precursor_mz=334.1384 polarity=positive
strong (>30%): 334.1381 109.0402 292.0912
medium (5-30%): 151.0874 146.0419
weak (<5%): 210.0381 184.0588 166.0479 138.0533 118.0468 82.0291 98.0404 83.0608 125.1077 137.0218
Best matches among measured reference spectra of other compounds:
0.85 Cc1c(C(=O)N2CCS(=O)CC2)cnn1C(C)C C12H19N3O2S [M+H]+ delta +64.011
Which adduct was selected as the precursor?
[M+H]+
Possible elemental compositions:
C14H18F3N3O3 (+3.3 ppm), C9H19ClF3N7O (+5.9 ppm), C14H21ClF5N (+8.6 ppm), C14H24NO6P (-9.0 ppm); 52 CHNOPSFCl formulas within 10 ppm
Composition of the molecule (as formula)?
C14H18F3N3O3
Output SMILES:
Cc1c(C(=O)N2CCC(C(=O)O)(C(F)(F)F)C2)cnn1C(C)C
Instrument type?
Bruker timsTOF Pro 2
Energy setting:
20/40/60 eV combined
CCS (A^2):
173.5
